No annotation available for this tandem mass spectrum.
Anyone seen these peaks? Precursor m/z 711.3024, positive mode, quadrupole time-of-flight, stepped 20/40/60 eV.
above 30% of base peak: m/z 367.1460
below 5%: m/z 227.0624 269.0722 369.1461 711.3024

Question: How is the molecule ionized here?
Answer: [2M+Na]+
Question: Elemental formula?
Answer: C19H24N2O2S
Question: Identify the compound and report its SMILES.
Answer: O=C(CC1(O)CCCCC1)N1CCCC1c1nc2ccccc2s1
